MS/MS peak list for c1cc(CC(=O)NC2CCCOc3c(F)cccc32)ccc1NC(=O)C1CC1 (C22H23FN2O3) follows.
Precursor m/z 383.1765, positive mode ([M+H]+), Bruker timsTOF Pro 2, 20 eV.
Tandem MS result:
(165.072, 69) [C10H10FO+]
(174.092, 39) [C11H12NO+]
(202.088, 43)
(219.113, 100)
(383.176, 4) [C22H24FN2O3+]
